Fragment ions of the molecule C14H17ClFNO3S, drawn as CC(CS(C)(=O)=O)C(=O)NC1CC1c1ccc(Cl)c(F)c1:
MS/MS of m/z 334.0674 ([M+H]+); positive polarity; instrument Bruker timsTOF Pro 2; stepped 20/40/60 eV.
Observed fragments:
strong (>30%): 134.053 143.007 149.027 169.022 186.049
medium (5-30%): 69.034 131.017 133.045 254.075
weak (<5%): 151.080 334.068
Collision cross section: 180.9
